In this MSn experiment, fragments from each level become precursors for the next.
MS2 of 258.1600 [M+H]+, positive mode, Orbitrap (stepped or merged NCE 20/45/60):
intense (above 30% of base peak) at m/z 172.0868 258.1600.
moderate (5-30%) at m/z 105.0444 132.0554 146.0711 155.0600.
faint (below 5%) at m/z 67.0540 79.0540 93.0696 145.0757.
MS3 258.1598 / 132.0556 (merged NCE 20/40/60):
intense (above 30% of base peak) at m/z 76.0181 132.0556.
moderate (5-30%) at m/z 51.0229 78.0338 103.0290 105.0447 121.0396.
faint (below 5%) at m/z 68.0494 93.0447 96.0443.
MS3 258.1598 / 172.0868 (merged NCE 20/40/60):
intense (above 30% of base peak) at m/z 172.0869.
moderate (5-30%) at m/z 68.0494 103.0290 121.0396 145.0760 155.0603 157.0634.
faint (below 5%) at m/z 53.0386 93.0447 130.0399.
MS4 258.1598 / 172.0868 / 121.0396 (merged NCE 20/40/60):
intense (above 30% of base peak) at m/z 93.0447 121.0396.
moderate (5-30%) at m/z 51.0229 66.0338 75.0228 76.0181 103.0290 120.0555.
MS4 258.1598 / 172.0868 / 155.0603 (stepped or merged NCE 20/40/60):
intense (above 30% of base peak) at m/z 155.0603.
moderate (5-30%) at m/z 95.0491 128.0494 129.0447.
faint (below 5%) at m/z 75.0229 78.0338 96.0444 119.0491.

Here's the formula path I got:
C15H20N3O+, minus C8H14O gives C7H6N3+
C15H20N3O+, minus C5H10O gives C10H10N3+, minus H3N gives C10H7N2+
1. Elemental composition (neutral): C15H19N3O
2. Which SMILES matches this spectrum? n1cccc(C#N)c1N1CCCC1C1CCCOC1
